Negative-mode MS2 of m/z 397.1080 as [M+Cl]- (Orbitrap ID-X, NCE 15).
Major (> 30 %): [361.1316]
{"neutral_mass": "362.1390", "candidate_formulas": "C15H21F3N4OS (-0.6 ppm), C17H19FN4O4 (-1.2 ppm), C16H22F3N2O2P (+4.1 ppm); 50 CHNOPSFCl formulas within 5 ppm", "formula": "C17H19FN4O4", "smiles": "Cn1ncc(NC(=O)COc2ccc(F)cc2)c(N2CCOCC2)c1=O"}
